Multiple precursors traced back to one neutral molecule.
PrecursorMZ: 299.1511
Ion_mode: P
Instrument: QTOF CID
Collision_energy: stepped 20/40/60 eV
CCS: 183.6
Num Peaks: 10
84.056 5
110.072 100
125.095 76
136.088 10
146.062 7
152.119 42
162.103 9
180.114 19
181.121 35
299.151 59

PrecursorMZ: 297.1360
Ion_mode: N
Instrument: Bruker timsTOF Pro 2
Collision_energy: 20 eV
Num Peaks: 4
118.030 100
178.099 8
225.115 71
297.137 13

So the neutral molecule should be 298.1438 from 299.1511 as [M+H]+; 298.1433 from 297.1360 as [M-H]-.
1. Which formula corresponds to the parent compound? C16H18N4O2
2. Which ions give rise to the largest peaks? from the [M+H]+ precursor, 180.114 C9H14N3O+, 162.103 C9H12N3+, 152.119 C8H14N3+, 136.088 C7H10N3+, 110.072 C5H8N3+
3. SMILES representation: CC(Oc1ccc(C#N)cc1)C(=O)Nc1cc(C(C)C)n[nH]1
